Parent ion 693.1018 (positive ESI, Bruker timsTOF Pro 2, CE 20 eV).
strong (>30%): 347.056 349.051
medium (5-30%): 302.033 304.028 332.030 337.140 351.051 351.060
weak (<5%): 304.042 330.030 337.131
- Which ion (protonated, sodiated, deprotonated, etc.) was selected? [2M+H]+
- What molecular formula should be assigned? C14H16Cl2N2O4
- Elemental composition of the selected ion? C28H33Cl4N4O8+
- Note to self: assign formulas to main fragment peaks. 347.056 C14H17Cl2N2O4+
- RDB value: 7
